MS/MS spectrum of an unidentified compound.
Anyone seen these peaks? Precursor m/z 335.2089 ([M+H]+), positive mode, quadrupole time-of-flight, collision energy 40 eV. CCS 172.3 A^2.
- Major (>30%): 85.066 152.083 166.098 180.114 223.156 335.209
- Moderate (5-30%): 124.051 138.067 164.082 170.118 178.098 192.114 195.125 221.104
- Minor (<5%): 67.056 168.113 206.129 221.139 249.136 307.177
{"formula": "C17H26N4O3", "name": "1-(4-ethoxypyrimidin-2-yl)-4-(oxane-2-carbonyl)-1,4-diazepane", "smiles": "CCOc1ccnc(N2CCCN(C(=O)C3CCCCO3)CC2)n1"}
